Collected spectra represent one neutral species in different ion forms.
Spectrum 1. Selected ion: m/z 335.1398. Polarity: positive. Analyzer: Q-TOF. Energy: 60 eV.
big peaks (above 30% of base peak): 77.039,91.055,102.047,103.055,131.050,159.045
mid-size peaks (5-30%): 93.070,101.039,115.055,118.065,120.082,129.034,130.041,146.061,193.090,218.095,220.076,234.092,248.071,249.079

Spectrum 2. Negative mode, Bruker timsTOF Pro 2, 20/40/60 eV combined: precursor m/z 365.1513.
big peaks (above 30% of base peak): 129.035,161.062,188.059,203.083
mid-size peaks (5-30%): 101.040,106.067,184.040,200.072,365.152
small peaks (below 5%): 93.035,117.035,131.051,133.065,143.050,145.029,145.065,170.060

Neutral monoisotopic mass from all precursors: 366.1587 from 335.1398 as [M+H-CH3OH]+; 366.1586 from 365.1513 as [M-H]-.
formula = C21H22N2O4
fragments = from the [M+H-CH3OH]+ precursor, 159.045 C10H7O2+; 131.050 C9H7O+; 103.055 C8H7+; 91.055 C7H7+; 77.039 C6H5+
smiles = COCc1c(C(=O)N(C)CC(=O)Nc2ccc(C)cc2)oc2ccccc12
